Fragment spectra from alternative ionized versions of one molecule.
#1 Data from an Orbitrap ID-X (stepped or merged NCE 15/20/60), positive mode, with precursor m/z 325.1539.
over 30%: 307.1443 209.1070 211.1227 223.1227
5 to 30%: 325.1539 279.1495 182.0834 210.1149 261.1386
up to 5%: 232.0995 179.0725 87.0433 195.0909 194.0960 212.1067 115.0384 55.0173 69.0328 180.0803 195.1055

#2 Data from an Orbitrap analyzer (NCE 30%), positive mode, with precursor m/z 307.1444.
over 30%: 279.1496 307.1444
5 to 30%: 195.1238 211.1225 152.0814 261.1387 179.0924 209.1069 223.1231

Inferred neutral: 324.1466 from 325.1539 as [M+H]+; 324.1477 from 307.1444 as [M+H-H2O]+
Formula	C19H20N2O3
Fragments	from the [M+H]+ precursor, 307.1443 C19H19N2O2+; 279.1495 C18H19N2O+; 223.1227 C15H15N2+; 211.1227 C14H15N2+; 209.1070 C14H13N2+
Smiles	C(=O)(CCCC(=O)O)Nc1ccc2c(c1)c1ccccc1n2CC
